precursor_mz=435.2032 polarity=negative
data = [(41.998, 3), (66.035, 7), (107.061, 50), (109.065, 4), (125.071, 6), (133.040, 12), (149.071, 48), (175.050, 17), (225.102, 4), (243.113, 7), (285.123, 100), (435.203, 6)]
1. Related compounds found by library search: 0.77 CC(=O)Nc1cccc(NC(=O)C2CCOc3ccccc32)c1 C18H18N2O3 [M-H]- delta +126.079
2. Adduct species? [M-H]-
3. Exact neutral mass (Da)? 436.2111
4. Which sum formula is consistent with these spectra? C24H28N4O4
5. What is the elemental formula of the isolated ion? C24H27N4O4-
6. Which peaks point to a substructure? 41.998 = cyanate
7. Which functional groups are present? amide, benzene ring
8. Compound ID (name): N,N'-bis[3-(acetylamino)phenyl]cyclohexane-1,4-dicarboxamide
9. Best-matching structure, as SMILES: CC(=O)Nc1cccc(NC(=O)C2CCC(C(=O)Nc3cccc(NC(C)=O)c3)CC2)c1
10. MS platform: Orbitrap ID-X, MSn scans merged into one pseudo-MS2
11. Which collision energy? merged NCE 20/30/40/60
